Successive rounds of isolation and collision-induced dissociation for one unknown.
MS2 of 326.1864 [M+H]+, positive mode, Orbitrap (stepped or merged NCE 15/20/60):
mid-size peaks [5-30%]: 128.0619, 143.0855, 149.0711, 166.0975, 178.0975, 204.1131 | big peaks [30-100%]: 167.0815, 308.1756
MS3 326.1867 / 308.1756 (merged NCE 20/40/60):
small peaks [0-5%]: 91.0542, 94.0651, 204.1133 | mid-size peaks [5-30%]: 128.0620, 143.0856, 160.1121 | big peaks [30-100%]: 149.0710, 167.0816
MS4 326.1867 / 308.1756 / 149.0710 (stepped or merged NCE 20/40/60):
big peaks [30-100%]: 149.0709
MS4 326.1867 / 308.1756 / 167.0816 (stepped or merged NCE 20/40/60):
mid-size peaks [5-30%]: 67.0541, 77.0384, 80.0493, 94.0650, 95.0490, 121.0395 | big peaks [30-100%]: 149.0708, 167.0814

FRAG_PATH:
C19H24N3O2+, minus H2O gives C19H22N3O+, minus C11H13N gives C8H9N2O+
formula: C19H23N3O2
smiles: O=C(NCC1(C(O)c2ccccc2)CC1)c1n[nH]c2c1CCCC2
